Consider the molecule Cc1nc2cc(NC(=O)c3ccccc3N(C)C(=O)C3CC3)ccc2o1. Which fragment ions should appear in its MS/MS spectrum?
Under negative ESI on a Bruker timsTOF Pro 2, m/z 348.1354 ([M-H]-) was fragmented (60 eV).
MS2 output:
77.041 <3>,
85.029 <15>,
104.049 <4>,
106.066 <96>,
131.024 <4>,
132.031 <18>,
144.082 <3>,
147.056 <100>,
157.052 <12>,
158.061 <3>,
172.075 <3>,
173.035 <19>,
215.082 <21>
Ion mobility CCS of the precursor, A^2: 189.0
